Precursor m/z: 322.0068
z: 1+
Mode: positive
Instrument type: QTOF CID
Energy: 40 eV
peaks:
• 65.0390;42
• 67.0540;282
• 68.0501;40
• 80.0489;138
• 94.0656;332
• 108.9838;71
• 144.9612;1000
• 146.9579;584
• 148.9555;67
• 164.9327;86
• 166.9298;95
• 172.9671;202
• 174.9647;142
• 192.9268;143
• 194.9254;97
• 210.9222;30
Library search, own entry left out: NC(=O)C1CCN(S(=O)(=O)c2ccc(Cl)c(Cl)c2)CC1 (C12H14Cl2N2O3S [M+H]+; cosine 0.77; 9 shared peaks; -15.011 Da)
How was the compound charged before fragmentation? [M+H]+
Formula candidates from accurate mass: C12H13Cl2NO3S (+0.6 ppm), C9H14Cl2FNO4S (-2.9 ppm), C9H9FN3O5PS (+3.3 ppm), C8H5F2N5O5S (+4.9 ppm), C15H9ClFNO2S (-9.8 ppm); 83 CHNOPSFCl formulas within 10 ppm
Proposed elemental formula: C12H13Cl2NO3S
2D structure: O=S(=O)(c1cc(Cl)cc(Cl)c1)N1CC(O)(C2CC2)C1
